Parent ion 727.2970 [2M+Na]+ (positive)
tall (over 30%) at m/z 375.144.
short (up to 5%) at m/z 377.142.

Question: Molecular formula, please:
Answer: C19H20N4O3
Question: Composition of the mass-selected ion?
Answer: C38H40N8NaO6+
Question: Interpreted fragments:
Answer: 375.144 C19H20N4NaO3+
Question: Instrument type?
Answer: Bruker timsTOF Pro 2
Question: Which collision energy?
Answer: 40 eV
Question: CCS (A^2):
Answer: 273.9
